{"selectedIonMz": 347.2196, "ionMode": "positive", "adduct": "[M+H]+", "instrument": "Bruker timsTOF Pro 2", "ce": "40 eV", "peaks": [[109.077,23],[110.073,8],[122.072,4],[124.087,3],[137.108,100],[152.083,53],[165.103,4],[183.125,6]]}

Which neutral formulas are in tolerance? C14H27FN6O3 (-1.6 ppm), C17H26N6O2 (+1.7 ppm), C11H28F2N6O4 (-4.9 ppm), C19H32F2OS (-5.4 ppm); 29 CHNOPSFCl formulas within 10 ppm. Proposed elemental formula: C17H26N6O2. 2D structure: CCn1nc(C)c(CC(=O)N(C)CC2OCCC2c2ncn[nH]2)c1C.
